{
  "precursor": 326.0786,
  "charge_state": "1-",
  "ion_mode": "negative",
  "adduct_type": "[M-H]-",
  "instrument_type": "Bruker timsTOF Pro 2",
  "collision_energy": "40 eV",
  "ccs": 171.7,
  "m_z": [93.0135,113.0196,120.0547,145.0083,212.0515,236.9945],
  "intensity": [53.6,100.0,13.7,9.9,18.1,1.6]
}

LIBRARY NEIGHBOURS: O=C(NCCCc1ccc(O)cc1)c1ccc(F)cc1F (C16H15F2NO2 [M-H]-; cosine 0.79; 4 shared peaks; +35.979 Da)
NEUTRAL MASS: 327.0853
FORMULA: C14H15F2N3O2S
FRAGMENTS: 145.0083 C4H5N2O2S-
SMILES: N(C1(c2c(F)cccc2F)CCC1)S(=O)(=O)c1ccnn1C
